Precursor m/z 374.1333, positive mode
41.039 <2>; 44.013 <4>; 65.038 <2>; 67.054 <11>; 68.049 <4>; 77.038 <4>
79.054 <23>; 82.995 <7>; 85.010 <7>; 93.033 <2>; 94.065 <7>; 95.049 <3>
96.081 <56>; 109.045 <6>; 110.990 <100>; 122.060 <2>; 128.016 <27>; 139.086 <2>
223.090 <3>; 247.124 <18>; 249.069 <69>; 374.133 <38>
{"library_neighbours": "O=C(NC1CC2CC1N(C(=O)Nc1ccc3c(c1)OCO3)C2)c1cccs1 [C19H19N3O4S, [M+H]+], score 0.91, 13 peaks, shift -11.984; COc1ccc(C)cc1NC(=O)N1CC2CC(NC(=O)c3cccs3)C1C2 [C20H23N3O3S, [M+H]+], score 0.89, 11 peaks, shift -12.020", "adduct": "[M+H]+", "candidate_formulas": "C19H20FN3O2S (0.0 ppm), C15H23ClF3NO4 (-2.0 ppm), C14H15F4N7O (-3.7 ppm), C13H22ClF6NO2 (+4.5 ppm); 53 CHNOPSFCl formulas within 5 ppm", "formula": "C19H20FN3O2S", "fragments": "249.069 C12H13N2O2S+; 110.990 C5H3OS+; 96.081 C6H10N+", "groups": "amide; urea; benzene ring; piperidine; pyrrolidine; thiophene; aryl fluoride", "smiles": "O=C(NC1CC2CC1N(C(=O)NCc1cccc(F)c1)C2)c1cccs1", "name": "N-[(3-FLUOROPHENYL)METHYL]-6-(THIOPHENE-2-AMIDO)-2-AZABICYCLO[2.2.1]HEPTANE-2-CARBOXAMIDE", "instrument": "Orbitrap ID-X, MSn scans merged into one pseudo-MS2", "collision_energy": "merged NCE 20/30/40/60"}
